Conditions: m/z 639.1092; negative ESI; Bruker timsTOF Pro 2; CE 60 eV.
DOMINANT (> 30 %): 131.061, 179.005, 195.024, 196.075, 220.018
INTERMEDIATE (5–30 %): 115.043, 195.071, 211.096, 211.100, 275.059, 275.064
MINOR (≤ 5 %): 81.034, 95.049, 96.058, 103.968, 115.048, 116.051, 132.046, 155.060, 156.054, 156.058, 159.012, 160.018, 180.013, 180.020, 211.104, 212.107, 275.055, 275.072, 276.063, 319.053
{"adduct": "[2M-H]-", "formula": "C13H12N4O4S", "rdbe": "10", "groups": "carboxylic acid; nitrile; sulfonamide; benzene ring; pyrazole", "smiles": "Cc1cccc(S(=O)(=O)Nc2cc(C(=O)O)n(C)n2)c1C#N"}
